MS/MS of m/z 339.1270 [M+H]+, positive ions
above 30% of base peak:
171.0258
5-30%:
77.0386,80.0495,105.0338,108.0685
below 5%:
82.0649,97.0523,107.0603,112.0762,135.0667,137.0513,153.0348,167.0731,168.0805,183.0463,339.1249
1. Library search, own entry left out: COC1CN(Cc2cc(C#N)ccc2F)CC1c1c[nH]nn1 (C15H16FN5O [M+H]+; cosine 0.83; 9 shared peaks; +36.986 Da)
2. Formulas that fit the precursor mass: C16H20FN2O3P (+0.5 ppm), C15H16F2N4O3 (+2.0 ppm), C13H22O10 (-4.7 ppm), C15H19ClF4N2 (+7.2 ppm), C14H18N4O6 (-8.6 ppm); 71 CHNOPSFCl formulas within 10 ppm
3. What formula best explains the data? C15H16F2N4O3
4. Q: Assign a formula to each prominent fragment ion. 171.0258 C8H5F2O2+; 108.0685 C6H8N2+; 105.0338 C7H5O+
5. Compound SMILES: COC1CN(Cc2cccc3c2OC(F)(F)O3)CC1c1c[nH]nn1
6. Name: 4-[(3S,4S)-1-[(2,2-difluoro-1,3-dioxaindan-4-yl)methyl]-4-methoxypyrrolidin-3-yl]-1H-1,2,3-triazole
7. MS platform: Bruker timsTOF Pro 2
8. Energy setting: 40 eV
9. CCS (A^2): 171.3
